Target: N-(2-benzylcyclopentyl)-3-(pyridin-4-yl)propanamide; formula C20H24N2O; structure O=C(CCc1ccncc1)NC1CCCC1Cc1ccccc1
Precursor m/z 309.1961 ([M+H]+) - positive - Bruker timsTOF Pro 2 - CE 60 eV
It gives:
77.038 / 8 (C6H5+)
78.034 / 5 (C5H4N+)
79.054 / 4 (C6H7+)
80.050 / 2 (C5H6N+)
91.054 / 12 (C7H7+)
93.058 / 5 (C6H7N+)
106.065 / 100 (C7H8N+)
